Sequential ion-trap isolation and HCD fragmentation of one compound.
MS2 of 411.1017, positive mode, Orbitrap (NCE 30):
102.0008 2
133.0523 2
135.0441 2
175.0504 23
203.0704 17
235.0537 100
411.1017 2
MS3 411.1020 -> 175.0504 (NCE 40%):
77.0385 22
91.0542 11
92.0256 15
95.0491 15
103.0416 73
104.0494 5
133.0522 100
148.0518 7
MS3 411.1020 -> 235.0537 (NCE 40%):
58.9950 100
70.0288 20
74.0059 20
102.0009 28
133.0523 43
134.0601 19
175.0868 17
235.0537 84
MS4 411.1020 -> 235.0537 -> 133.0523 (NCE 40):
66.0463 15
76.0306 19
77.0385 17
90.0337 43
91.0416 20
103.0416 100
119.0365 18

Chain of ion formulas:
C21H19N2O5S+ -(C12H12O3S)-> C9H7N2O2+
C21H19N2O5S+ -(C10H8O3)-> C11H11N2O2S+
Question: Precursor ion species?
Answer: [M+H]+
Question: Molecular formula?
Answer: C21H18N2O5S
Question: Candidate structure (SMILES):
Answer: COc1cccc(-c2nnc(SCCOc3ccc4c(C)cc(=O)oc4c3)o2)c1
